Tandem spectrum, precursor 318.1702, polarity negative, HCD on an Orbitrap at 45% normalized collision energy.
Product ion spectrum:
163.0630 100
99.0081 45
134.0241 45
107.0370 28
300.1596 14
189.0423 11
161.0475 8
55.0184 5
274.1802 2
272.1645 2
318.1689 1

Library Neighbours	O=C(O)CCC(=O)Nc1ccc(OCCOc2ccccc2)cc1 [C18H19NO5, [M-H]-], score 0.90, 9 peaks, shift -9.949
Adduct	[M-H]-
Formula	C18H25NO4
Fragments	163.0630 C9H9NO2-; 134.0241 C7H4NO2-; 99.0081 C4H3O3-
Smiles	O=C(O)CCC(=O)Nc1ccc(OCCC2CCCCC2)cc1
